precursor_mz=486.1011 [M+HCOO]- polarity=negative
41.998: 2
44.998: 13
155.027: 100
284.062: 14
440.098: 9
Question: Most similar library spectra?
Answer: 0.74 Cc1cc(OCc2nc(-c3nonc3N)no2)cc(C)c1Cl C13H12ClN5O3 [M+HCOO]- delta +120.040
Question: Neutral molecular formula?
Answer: C21H20ClN5O2S
Question: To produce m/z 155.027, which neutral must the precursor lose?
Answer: C14H13N5O3S
Question: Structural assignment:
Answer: Cc1cc(C)c(OCC(=O)NCc2ccc(-c3nn4c(C)nnc4s3)cc2)c(Cl)c1
Question: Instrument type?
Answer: Orbitrap ID-X
Question: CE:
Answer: NCE 15
